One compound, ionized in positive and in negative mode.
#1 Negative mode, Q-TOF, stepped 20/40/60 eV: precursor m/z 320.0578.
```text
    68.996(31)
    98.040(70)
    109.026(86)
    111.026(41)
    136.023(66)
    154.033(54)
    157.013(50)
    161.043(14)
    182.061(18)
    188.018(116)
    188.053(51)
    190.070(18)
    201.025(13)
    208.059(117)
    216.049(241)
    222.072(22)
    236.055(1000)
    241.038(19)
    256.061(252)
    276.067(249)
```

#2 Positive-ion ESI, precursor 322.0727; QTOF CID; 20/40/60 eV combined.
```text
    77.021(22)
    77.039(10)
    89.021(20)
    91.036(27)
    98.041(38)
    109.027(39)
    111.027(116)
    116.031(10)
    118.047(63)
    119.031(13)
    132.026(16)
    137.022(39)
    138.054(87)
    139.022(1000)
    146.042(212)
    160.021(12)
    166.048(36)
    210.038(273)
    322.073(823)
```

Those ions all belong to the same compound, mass 321.0651 from 320.0578 as [M-H]-; 321.0654 from 322.0727 as [M+H]+.
Q: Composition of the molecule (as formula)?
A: C13H14F3NO3S
Q: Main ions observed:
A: from the [M-H]- precursor, 276.067 C12H13F3NOS-, 256.061 C12H12F2NOS-, 236.055 C12H11FNOS-, 216.049 C12H10NOS-, 109.026 C4H4F3-
Q: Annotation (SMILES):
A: Cc1scc(C(=O)N2CCC(C(=O)O)(C(F)(F)F)C2)c1C
Q: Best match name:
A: 1-(4,5-dimethylthiophene-3-carbonyl)-3-(trifluoromethyl)pyrrolidine-3-carboxylic acid
